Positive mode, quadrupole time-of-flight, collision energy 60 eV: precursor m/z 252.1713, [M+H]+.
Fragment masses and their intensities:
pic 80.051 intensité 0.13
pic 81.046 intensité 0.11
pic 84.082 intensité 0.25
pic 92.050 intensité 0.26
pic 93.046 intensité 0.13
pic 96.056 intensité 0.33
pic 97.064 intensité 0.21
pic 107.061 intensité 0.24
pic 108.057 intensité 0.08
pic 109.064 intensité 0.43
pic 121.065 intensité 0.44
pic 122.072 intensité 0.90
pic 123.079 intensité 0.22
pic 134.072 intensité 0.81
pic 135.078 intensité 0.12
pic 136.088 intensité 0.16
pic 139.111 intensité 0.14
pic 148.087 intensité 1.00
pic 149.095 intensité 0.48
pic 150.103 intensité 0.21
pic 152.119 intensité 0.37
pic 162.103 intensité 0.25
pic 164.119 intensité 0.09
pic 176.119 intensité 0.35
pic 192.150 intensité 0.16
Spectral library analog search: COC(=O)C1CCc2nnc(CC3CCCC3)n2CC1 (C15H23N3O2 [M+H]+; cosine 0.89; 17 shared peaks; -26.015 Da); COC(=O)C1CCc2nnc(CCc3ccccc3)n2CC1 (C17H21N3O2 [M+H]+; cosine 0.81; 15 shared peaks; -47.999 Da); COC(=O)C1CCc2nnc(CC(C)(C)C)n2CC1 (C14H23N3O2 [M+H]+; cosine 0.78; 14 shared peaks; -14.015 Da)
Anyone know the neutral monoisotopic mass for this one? 251.1634
Which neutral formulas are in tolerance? C13H21N3O2 (+2.6 ppm), C11H26NO3P (-4.0 ppm), C12H26ClNO2 (-4.7 ppm); 5 CHNOPSFCl formulas within 10 ppm
Deduce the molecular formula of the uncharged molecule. C13H21N3O2
Note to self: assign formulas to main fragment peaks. 148.087 C8H10N3+, 134.072 C7H8N3+, 122.072 C6H8N3+
Total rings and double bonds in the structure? 5
Write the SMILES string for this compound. C1Cc2nnc(CC(C)C)n2CCC1C(=O)OC
Putative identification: methyl 3-(2-methylpropyl)-5H,6H,7H,8H,9H-[1,2,4]triazolo[4,3-a]azepine-7-carboxylate
